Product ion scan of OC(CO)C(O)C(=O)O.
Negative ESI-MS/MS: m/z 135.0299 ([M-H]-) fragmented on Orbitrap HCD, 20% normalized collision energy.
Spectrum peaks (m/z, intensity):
44.9977;2 <CHO2->
59.0133;15 <C2H3O2->
71.0133;5 <C3H3O2->
72.9925;6 <C2HO3->
75.0081;100 <C2H3O3->
89.0238;13 <C3H5O3->
117.0187;4 <C4H5O4->
135.0292;96
